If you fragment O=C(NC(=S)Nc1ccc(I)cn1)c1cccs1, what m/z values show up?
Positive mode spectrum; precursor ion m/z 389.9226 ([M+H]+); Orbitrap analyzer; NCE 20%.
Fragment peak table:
strong (>30%): 262.9131
medium (5-30%): 110.9895 128.0160
weak (<5%): 389.9232
